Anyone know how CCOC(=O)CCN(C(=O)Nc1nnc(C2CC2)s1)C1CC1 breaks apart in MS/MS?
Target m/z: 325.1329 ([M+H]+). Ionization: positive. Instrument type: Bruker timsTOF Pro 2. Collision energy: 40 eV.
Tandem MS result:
[68.049,6] = C4H6N+; [69.008,5]; [70.065,42] = C4H8N+; [84.985,3] = C2HN2S+; [98.096,5] = C6H12N+; [100.021,4]; [100.981,4]; [112.076,12] = C6H10NO+; [125.017,17] = C5H5N2S+; [140.028,7] = C5H6N3S+; [142.086,18] = C7H12NO2+; [158.118,9] = C8H16NO2+; [168.023,100] = C6H6N3OS+; [170.019,6]
Collision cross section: 177.4
